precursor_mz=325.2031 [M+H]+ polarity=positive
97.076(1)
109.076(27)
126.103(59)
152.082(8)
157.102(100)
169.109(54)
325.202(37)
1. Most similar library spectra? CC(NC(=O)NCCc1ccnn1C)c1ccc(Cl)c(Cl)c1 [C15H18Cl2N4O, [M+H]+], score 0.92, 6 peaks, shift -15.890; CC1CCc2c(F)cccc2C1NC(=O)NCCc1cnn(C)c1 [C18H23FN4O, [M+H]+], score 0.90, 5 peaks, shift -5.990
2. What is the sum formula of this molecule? C19H24N4O
3. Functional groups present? urea; benzene ring; pyrazole
4. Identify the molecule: 1-(1,2,2a,3,4,5-hexahydroacenaphthylen-1-yl)-3-[2-(1-methyl-1H-pyrazol-5-yl)ethyl]urea
5. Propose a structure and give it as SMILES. Cn1nccc1CCNC(=O)NC1CC2CCCc3cccc1c32
6. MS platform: Bruker timsTOF Pro 2
7. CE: 20 eV
8. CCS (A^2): 181.4
